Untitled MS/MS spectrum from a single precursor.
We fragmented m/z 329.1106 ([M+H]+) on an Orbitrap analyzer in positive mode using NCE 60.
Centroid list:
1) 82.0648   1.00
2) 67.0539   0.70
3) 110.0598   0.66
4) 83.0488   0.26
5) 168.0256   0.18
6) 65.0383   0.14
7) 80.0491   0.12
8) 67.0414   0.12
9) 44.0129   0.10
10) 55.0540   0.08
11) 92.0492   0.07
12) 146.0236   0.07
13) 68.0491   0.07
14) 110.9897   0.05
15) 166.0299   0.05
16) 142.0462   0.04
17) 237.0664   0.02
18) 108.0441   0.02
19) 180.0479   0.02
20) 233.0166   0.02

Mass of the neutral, [M+H]+ basis: 329.1106 - 1.0073 = 328.1033 Da
Taking C15H15F3N2O3 from the 39 candidates at 5 ppm (-0.5 ppm error, RDBE 8).
Proposed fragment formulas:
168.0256 C8H4F2NO+, loss of C7H12FNO2
110.0598 C6H8NO+, loss of C9H8F3NO2
83.0488 C5H7O+, loss of C10H9F3N2O2
82.0648 C5H8N+, loss of C10H8F3NO3
80.0491 C5H6N+, loss of C10H10F3NO3
67.0539 C5H7+, loss of C10H9F3N2O3
67.0414 C4H5N+, loss of C11H11F3NO3
65.0383 C5H5+, loss of C10H11F3N2O3
44.0129 CH2NO+, loss of C14H14F3NO2
Fragment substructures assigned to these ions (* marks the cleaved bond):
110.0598 *NCC(*)c1ccco1
83.0488 *C(*)c1ccco1
With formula C15H15F3N2O3, the structure that explains the spectrum is COC(CNC(=O)Nc1ccccc1C(F)(F)F)c1ccco1.
